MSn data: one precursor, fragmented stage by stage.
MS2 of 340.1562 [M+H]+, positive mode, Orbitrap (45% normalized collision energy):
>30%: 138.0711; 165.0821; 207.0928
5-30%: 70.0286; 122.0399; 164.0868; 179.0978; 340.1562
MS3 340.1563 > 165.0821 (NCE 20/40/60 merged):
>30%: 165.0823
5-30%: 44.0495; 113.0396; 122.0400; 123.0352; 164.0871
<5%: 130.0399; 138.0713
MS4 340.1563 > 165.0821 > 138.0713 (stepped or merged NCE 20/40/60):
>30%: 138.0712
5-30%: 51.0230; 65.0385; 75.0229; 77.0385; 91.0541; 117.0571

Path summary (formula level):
C18H19FN5O+ -(C9H9N3O)-> C9H10FN2+ -(CHN)-> C8H9FN+
1. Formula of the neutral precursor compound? C18H18FN5O
2. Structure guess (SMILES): Cc1cn2nc(C(=O)N3CCN(c4ccccc4F)CC3)ccc2n1
